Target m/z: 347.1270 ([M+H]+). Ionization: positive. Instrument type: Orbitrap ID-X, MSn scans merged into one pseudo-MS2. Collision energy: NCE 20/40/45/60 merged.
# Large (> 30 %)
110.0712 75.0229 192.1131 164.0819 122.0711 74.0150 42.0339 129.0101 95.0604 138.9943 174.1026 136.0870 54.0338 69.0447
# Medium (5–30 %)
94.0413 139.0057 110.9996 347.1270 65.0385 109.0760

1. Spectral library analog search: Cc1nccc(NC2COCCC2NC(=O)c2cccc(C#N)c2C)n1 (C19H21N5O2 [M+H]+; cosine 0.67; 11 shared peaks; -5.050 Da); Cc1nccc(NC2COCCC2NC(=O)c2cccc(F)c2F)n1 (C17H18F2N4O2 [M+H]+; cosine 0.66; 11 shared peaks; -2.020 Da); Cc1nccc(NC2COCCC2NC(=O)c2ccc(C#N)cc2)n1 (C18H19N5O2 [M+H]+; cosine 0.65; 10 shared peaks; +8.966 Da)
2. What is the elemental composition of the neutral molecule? C17H19ClN4O2
3. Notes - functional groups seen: amide, benzene ring, pyrimidine, aryl chloride
4. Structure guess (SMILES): Cc1nccc(NC2COCCC2NC(=O)c2ccc(Cl)cc2)n1
